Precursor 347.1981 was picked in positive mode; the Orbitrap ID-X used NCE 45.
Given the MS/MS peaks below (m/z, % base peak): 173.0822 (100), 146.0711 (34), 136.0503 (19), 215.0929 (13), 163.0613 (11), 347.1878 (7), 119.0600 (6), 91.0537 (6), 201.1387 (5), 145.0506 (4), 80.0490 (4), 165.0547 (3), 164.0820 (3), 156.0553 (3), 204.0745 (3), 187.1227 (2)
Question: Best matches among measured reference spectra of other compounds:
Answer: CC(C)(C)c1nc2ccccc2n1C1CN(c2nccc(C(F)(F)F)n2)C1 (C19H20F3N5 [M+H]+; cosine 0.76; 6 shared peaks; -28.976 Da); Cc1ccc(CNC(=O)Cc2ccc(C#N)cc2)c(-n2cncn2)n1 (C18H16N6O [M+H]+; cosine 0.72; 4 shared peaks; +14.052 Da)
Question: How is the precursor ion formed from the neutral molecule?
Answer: [M+H]+
Question: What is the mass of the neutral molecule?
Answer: 346.1906
Question: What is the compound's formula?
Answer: C20H22N6
Question: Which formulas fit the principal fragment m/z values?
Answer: 201.1387 C13H17N2+, 173.0822 C9H9N4+, 146.0711 C8H8N3+, 145.0506 C7H5N4+, 119.0600 C7H7N2+
Question: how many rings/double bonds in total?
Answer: 13
Question: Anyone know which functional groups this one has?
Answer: benzene ring; imidazole; pyrazole
Question: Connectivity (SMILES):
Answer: CC(C)(C)c1nc2ccccc2n1C1CN(c2nccn3nccc23)C1
